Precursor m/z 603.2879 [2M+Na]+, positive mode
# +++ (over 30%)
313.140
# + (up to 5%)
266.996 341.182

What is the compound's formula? C13H18N6O2. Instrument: Bruker timsTOF Pro 2. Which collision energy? stepped 20/40/60 eV. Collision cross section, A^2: 231.5.
